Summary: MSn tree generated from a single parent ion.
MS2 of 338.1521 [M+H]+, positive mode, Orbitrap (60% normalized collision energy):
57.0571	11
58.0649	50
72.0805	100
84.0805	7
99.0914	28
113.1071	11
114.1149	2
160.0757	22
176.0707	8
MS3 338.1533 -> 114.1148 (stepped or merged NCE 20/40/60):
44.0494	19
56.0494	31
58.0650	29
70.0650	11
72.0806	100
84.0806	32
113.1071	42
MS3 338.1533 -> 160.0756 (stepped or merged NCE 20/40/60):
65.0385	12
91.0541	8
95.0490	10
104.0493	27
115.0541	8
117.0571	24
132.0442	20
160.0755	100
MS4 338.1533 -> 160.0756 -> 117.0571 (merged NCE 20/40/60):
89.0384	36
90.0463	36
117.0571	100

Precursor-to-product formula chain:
C16H24N3O3S+ -(C10H10NO3S)-> C6H14N2+
C16H24N3O3S+ -(C6H14N2O2S)-> C10H10NO+ -(C2H3O)-> C8H7N+
FORMULA	C16H23N3O3S
SMILES	N1(S(=O)(=O)c2ccc(N3CCCC3=O)cc2)CCN(CC)CC1
